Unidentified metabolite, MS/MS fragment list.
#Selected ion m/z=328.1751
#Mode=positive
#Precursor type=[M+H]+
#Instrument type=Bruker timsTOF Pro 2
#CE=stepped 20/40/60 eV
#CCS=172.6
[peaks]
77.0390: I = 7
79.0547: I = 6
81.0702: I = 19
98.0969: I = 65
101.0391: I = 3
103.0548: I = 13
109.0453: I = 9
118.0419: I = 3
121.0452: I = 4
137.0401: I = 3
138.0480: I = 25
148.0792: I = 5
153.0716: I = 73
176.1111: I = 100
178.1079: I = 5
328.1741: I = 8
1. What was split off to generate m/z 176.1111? C9H9FO
2. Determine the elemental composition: C17H26FNO2S
3. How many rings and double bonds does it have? 5
4. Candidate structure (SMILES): CCS(=O)C1CCCCC1NC(C)c1ccc(F)c(OC)c1
